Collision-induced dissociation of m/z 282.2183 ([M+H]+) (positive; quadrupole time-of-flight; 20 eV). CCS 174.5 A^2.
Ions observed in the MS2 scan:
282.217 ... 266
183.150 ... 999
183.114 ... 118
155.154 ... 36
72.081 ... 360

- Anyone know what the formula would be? C15H27N3O2
- Connectivity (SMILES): CC(C)C(N)C(=O)N1CCN(CC2CCCC2)C(=O)C1
- Proposed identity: 4-[(2S)-2-amino-3-methylbutanoyl]-1-(cyclopentylmethyl)piperazin-2-one
